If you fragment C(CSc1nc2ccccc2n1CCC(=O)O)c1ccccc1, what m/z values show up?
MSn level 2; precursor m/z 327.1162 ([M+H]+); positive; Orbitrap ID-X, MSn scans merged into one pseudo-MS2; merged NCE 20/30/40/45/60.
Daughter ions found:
51.023(110), 77.038(101) C6H5+, 79.054(128) C6H7+, 93.057(26), 95.049(104), 103.054(93) C8H7+, 105.070(999) C8H9+, 151.032(123) C7H7N2S+, 205.043(35) C10H9N2OS+, 223.054(41) C10H11N2O2S+, 327.116(708) C18H19N2O2S+
